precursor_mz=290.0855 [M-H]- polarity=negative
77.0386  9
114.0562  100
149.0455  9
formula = C15H17NO3S
fragments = 114.0562 C5H8NO2-; 77.0386 C6H5-
smiles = O=C(O)C1CCN(C(=O)C2SCCc3ccccc32)C1
instrument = Bruker timsTOF Pro 2
collision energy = 60 eV
ccs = 172.1
